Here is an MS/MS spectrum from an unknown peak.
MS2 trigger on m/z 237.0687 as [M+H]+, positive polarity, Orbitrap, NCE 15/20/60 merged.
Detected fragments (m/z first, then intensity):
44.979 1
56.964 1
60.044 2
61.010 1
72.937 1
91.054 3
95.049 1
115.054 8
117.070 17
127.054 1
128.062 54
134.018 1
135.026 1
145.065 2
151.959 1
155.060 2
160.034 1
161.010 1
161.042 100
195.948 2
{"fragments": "161.042 C10H9S+", "formula": "C11H12N2O2S", "groups": "urea; benzene ring; thiophene", "smiles": "CC(c1cc2ccccc2s1)N(O)C(N)=O", "name": "Zileuton"}
